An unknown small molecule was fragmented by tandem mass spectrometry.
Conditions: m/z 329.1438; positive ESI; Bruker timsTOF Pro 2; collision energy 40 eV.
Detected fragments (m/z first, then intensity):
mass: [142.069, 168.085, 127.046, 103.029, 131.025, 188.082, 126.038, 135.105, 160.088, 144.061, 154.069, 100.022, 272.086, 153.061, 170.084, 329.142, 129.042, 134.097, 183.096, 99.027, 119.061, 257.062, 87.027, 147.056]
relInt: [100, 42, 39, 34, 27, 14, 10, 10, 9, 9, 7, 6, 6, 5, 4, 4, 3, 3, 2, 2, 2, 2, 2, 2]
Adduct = [M+H]+
Neutral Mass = 328.1358
Formula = C17H20N4OS
Groups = amide; nitrile; pyridine; thiazole
Smiles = Cc1nc(C(C)C)sc1C(C)N(C)C(=O)c1ccc(C#N)cn1
